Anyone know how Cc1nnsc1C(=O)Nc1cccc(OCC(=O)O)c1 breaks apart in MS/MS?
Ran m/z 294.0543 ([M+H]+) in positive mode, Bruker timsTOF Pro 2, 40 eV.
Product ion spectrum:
77.0390 ; intensité 0.09
80.0499 ; intensité 0.06
90.0343 ; intensité 0.26
92.0501 ; intensité 0.08
98.9904 ; intensité 0.09
101.0172 ; intensité 1.00
108.0447 ; intensité 0.08
109.0284 ; intensité 0.07
118.0291 ; intensité 0.29
118.0650 ; intensité 0.07
120.0450 ; intensité 0.22
146.0351 ; intensité 0.07
146.0604 ; intensité 0.17
148.0397 ; intensité 0.32
162.0378 ; intensité 0.06
179.0403 ; intensité 0.08
CCS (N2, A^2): 160.7
